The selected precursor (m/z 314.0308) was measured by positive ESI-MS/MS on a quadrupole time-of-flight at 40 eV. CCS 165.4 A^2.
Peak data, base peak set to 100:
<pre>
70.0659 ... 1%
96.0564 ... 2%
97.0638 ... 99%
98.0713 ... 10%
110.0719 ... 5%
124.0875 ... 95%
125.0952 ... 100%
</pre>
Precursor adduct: [M+H]+. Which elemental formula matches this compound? C12H13BrFN3O. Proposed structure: CCn1c(C)nnc1COc1cc(F)cc(Br)c1.
